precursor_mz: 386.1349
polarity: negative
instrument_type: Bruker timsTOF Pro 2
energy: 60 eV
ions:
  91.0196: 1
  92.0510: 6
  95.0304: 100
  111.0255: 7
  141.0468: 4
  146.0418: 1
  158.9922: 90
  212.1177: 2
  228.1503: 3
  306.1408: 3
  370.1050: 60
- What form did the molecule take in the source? [M-H]-
- Empirical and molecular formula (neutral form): C20H22FN3O2S
- Ring/double-bond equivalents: 11
- Please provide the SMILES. Cc1c(C(C)(C)C)nn(-c2ccccc2)c1NS(=O)(=O)c1ccc(F)cc1
